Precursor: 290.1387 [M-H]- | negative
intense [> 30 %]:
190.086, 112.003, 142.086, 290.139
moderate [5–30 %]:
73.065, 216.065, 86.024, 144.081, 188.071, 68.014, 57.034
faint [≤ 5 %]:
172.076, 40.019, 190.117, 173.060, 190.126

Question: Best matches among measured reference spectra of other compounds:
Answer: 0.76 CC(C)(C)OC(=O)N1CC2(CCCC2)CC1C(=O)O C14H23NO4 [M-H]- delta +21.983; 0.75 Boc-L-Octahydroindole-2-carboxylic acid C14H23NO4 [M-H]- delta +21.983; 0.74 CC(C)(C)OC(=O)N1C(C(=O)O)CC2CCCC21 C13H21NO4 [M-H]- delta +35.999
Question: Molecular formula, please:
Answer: C16H21NO4
Question: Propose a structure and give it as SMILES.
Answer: CC(C)(C)OC(=O)N1CC(c2ccccc2)CC1C(=O)O
Question: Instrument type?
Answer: Orbitrap ID-X
Question: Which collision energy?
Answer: 30% (normalized)
